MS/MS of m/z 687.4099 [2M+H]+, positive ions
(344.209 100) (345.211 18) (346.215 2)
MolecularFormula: C18H25N5O2
Major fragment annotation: 344.209 C18H26N5O2+
Index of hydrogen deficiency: 9
Which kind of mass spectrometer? Bruker timsTOF Pro 2
Energy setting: 20 eV
CCS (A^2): 259.8
